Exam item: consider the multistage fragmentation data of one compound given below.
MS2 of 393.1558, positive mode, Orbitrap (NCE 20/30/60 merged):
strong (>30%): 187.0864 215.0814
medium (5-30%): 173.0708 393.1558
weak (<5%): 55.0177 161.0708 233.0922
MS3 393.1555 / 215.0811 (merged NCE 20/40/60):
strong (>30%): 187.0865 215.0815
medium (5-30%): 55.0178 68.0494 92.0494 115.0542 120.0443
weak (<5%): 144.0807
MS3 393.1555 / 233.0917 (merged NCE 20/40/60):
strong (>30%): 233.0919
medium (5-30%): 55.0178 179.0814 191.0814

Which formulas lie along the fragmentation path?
C21H21N4O4+, minus C9H10N2O2 gives C12H11N2O2+
C21H21N4O4+, minus C9H8N2O gives C12H13N2O3+
Adduct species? [M+H]+
Write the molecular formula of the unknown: C21H20N4O4
Which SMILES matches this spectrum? CN1C(=O)COc2cc(NC(=O)CCCc3nc(=O)c4ccccc4[nH]3)ccc21
